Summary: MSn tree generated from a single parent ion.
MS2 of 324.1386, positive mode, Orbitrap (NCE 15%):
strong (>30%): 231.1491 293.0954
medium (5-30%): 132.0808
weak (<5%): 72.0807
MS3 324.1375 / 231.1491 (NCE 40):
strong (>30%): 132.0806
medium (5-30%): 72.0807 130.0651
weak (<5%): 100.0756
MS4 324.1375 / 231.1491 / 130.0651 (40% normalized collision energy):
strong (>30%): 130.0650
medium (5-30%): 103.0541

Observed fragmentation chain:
C15H22N3O3S+, minus CH3NO2S gives C14H19N2O+, minus C5H11NO gives C9H8N+
{"adduct": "[M+H]+", "formula": "C15H21N3O3S", "smiles": "CNS(=O)(=O)N1Cc2ccccc2CC1C(=O)N1CCCC1", "name": "N-methyl-3-(pyrrolidine-1-carbonyl)-1,2,3,4-tetrahydroisoquinoline-2-sulfonamide"}
